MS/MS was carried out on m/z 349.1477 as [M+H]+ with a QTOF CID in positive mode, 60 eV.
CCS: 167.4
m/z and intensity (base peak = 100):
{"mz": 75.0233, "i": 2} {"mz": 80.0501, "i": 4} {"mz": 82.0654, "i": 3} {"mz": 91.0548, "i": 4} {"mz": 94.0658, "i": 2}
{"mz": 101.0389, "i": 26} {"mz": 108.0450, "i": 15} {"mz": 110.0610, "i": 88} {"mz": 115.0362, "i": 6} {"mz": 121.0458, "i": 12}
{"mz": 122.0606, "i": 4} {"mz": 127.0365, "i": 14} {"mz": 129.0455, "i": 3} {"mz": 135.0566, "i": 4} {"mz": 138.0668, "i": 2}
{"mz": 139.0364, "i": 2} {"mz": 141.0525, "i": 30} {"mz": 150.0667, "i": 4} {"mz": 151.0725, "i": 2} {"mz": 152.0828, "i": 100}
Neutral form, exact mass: 348.1398
Name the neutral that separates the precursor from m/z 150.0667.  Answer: C10H11F2NO
Top-ranked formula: C17H18F2N4O2
Moieties: amide; phenol; aniline nitrogen; benzene ring; pyrrolidine; pyrimidine; aryl fluoride
Identify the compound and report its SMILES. c1c(O)nc(N)nc1C1CCN(C(=O)CCc2cccc(F)c2F)C1
